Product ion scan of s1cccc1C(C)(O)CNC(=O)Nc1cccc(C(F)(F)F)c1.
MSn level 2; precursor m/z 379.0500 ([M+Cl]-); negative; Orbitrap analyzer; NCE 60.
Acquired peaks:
BIG PEAKS | 160.0370; 41.9980 [CNO-]; 98.0241 [C4H4NO2-]
MID-SIZE PEAKS | 70.0292 [C3H4NO-]; 82.9956 [C4H3S-]; 146.9614
